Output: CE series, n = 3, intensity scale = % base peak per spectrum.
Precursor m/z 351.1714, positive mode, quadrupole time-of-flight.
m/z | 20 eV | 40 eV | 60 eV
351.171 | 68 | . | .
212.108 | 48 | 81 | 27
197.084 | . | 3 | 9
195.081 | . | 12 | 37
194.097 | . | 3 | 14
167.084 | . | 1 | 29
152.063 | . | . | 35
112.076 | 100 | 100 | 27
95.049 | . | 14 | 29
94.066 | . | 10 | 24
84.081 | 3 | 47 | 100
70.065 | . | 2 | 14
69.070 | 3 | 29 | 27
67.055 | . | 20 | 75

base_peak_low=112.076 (C6H10NO+); base_peak_high=84.081 (C5H10N+)
1. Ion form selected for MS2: [M+H]+
2. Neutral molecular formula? C21H22N2O3
3. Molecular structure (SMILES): O=C1CCCCC(C(=O)Nc2cccc(-c3ccc4c(c3)CCO4)c2)N1
